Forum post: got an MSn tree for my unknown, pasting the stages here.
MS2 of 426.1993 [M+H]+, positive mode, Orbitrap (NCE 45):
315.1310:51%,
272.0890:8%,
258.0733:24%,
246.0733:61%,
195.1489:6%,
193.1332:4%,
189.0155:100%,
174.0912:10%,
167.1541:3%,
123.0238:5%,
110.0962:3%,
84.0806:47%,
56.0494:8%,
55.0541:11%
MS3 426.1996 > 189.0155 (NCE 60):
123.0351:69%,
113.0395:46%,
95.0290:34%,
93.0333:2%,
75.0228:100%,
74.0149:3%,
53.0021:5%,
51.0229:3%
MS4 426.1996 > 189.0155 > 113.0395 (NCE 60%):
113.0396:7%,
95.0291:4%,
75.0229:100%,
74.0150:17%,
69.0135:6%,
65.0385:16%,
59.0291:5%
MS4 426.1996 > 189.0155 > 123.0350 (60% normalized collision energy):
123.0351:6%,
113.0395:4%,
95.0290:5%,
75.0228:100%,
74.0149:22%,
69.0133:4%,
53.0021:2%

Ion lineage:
C21H27F3N3O3+ -(C13H23N3O)-> C8H4F3O2+
Which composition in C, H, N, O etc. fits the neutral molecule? C21H26F3N3O3
Elucidated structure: O=C(c1ccccc1OC(F)(F)F)N1CCCN(C2CCN(CC3CC3)C2=O)CC1
Record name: 1-(CYCLOPROPYLMETHYL)-3-{4-[2-(TRIFLUOROMETHOXY)BENZOYL]-1,4-DIAZEPAN-1-YL}PYRROLIDIN-2-ONE
